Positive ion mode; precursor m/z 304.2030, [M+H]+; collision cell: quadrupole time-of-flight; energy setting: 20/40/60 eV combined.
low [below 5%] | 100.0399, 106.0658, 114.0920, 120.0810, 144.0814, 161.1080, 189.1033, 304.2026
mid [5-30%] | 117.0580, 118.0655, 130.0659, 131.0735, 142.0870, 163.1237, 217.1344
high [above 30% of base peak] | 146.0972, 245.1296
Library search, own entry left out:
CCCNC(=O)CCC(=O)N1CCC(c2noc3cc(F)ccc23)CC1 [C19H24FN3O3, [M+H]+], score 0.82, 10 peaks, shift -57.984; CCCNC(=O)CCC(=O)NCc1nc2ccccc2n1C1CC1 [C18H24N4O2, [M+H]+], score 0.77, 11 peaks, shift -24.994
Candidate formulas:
C14H26FN3O3 (-0.3 ppm), C10H25N9S (+1.2 ppm), C15H30NO3P (-2.0 ppm), C17H25N3O2 (+3.5 ppm), C12H23F2N7 (-8.5 ppm); 12 CHNOPSFCl formulas within 10 ppm
Empirical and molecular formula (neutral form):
C17H25N3O2
Major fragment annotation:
245.1296 C14H17N2O2+, 217.1344 C13H17N2O+, 163.1237 C10H15N2+, 146.0972 C10H12N+, 142.0870 C7H12NO2+, 131.0735 C9H9N+, 118.0655 C8H8N+, 117.0580 C8H7N+
Assigned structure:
CCCNC(=O)CCC(=O)N1CCC(c2ccccn2)CC1
